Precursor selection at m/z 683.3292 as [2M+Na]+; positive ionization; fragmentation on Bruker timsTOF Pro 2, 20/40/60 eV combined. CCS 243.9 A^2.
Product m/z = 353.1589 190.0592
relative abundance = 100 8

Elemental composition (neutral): C17H22N4O3. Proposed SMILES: COCCn1ccc(NC(=O)C(=O)N(C)Cc2cccc(C)c2)n1.
